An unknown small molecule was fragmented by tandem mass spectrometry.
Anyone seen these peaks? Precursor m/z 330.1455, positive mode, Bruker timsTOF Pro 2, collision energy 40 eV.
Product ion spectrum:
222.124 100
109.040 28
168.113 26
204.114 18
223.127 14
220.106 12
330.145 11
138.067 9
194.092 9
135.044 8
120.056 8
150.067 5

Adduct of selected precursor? [M+H]+. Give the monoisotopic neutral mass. 329.1376. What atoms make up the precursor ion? C17H20N3O4+. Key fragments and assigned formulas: 222.124 C11H16N3O2+, 220.106 C11H14N3O2+, 204.114 C11H14N3O+, 194.092 C9H12N3O2+, 168.113 C8H14N3O+, 138.067 C6H8N3O+, 135.044 C8H7O2+, 109.040 C5H5N2O+. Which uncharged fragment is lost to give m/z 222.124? C6H4O2. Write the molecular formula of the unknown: C17H19N3O4. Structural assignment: c1cc(NC(=O)C2COc3ccccc3O2)n(CC2CCOC2)n1.
